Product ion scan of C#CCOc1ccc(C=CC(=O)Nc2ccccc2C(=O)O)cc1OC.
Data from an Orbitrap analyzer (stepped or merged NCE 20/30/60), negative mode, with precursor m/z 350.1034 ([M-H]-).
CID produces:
# Dominant
311.0788 [C17H13NO5-], 223.0631, 238.0868 [C15H12NO2-]
# Intermediate
266.0814 [C16H12NO3-], 251.0579 [C15H9NO3-], 350.1018 [C20H16NO5-], 239.0947 [C15H13NO2-], 252.0658 [C15H10NO3-]
